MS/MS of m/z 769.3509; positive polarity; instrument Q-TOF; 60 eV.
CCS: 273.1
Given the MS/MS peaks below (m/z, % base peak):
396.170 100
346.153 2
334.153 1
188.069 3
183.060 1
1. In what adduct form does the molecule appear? [2M+Na]+
2. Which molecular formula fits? C20H24FN3O3
3. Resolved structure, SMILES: CC(C)C(NC(=O)c1ccco1)C(=O)N1CCCN(C)c2ccc(F)cc21
